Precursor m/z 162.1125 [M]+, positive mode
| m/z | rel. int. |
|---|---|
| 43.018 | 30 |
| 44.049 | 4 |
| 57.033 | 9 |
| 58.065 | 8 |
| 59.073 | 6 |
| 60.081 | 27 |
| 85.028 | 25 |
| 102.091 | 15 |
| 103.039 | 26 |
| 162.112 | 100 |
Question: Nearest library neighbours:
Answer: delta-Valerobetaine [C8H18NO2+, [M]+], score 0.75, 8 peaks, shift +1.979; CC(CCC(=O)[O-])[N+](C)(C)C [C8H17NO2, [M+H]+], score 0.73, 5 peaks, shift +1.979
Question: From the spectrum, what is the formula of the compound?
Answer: C7H16NO3+
Question: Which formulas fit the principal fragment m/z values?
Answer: 103.039 C4H7O3+, 102.091 C5H12NO+, 85.028 C4H5O2+, 60.081 C3H10N+, 43.018 C2H3O+
Question: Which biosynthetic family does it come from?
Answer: Fatty acids; Fatty esters
Question: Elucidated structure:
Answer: C[N+](C)(C)CC(O)CC(=O)O
Question: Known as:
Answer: L-carnitine
Question: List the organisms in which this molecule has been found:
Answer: Homo sapiens, Caenorhabditis elegans
Question: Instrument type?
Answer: Orbitrap ID-X
Question: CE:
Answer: NCE 20/45/60 merged
